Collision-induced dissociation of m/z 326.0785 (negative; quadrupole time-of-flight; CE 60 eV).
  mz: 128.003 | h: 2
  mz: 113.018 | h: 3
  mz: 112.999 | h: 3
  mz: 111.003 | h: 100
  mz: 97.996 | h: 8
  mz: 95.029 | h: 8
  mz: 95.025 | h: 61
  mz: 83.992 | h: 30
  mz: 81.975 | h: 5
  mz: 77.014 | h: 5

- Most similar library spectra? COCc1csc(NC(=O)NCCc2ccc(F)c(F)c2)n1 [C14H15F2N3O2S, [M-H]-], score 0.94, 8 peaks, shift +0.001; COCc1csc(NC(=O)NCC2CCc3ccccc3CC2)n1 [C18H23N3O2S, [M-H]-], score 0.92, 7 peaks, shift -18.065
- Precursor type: [M-H]-
- Elemental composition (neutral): C14H15F2N3O2S
- What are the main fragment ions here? 83.992 C3H2NS-; 81.975 C3NS-
- Calculate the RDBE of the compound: 8
- SMILES: COCc1csc(NC(=O)NCCc2cc(F)ccc2F)n1
